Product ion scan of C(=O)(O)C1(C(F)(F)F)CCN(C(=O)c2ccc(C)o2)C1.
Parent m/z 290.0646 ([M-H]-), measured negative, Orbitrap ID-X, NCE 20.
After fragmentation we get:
abundant (over 30%): 226.0678 [C11H10F2NO2-]
less abundant (5 to 30%): 62.9883 206.0616 [C11H9FNO2-] 246.0741 [C11H11F3NO2-]
low abundance (up to 5%): 109.0288 [C6H5O2-] 124.0398 [C6H6NO2-] 158.0606 [C10H8NO-]
